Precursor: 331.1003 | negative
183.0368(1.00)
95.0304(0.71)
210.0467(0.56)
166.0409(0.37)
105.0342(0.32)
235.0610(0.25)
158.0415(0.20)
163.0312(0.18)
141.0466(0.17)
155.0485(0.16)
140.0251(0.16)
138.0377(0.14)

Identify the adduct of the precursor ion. [M-H]-. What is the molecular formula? C19H13FN4O. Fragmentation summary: 235.0610 C13H7N4O-; 105.0342 C7H5O-; 95.0304 C6H4F-. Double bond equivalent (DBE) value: 15. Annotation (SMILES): O=C(Nc1c(-c2ccccc2)nc2ncccn12)c1ccc(F)cc1. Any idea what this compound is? 4-fluoro-N-{2-phenylimidazo[1,2-a]pyrimidin-3-yl}benzamide. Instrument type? Bruker timsTOF Pro 2. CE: 60 eV. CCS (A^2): 177.7.
